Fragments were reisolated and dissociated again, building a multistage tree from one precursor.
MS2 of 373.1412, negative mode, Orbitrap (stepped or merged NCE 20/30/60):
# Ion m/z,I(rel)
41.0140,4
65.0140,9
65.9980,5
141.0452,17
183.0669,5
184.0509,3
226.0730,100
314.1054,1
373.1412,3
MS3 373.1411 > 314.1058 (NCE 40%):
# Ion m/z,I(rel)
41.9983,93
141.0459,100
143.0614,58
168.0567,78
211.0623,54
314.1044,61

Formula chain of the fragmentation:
C20H17N6O2- -(C2H5NO)-> C18H12N5O-
Ion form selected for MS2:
[M-H]-
Give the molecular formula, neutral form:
C20H18N6O2
Inferred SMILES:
NC(=O)CC(Nc1nc2c(cnn2-c2ccccc2)c(=O)[nH]1)c1ccccc1
